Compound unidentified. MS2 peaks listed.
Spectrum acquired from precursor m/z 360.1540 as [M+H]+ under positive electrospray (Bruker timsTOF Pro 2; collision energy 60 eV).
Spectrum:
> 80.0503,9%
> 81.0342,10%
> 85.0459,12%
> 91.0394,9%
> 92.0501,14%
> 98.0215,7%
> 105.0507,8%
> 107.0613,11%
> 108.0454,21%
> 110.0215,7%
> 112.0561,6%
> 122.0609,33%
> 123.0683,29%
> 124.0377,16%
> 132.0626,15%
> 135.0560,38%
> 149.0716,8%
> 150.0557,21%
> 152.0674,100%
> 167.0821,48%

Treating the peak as [M+H]+ leaves a neutral of 360.1540 - 1.0073 = 359.1467 Da.
Formula: C16H20F3N3O3, +2.9 ppm, RDBE 7 (one of 70 candidates at 10 ppm).
Interpretation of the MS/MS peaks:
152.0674 C6H9F3N+, loss of C10H12N2O3
132.0626 C6H8F2N+, loss of C10H13FN2O3
124.0377 C4H5F3N+, loss of C12H16N2O3
123.0683 C7H9NO+, loss of C9H12F3N2O2
110.0215 C3H3F3N+, loss of C13H18N2O3
105.0507 C5H7F2+, loss of C11H14FN3O3
98.0215 C2H3F3N+, loss of C14H18N2O3
Observed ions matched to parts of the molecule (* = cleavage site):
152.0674 *C1CCC(C(F)(F)F)N(*)C1
123.0683 *c1cc(C)nc(OC)c1
Structure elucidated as FC(F)(F)C1CCC(NC(=O)c2cc(C)nc(OC)c2)CN1C(C)=O; its formula is C16H20F3N3O3.
